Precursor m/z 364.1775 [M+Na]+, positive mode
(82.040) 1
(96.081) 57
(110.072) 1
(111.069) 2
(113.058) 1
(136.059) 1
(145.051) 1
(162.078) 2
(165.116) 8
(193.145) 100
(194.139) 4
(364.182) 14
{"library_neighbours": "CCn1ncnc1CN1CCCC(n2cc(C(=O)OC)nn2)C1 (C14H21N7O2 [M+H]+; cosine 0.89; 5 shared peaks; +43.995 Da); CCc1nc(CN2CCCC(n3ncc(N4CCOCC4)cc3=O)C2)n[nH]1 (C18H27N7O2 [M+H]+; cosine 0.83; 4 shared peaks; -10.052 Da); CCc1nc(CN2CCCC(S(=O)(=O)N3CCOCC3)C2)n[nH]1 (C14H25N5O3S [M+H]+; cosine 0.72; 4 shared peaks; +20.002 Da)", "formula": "C15H27N5O2S", "fragments": "193.145 C10H17N4+; 96.081 C6H10N+", "smiles": "CCn1ncnc1CN1CCCC(S(=O)(=O)NC2CCCC2)C1", "name": "N-cyclopentyl-1-[(1-ethyl-1H-1,2,4-triazol-5-yl)methyl]piperidine-3-sulfonamide", "instrument": "Bruker timsTOF Pro 2", "collision_energy": "40 eV", "ccs": "186.3"}
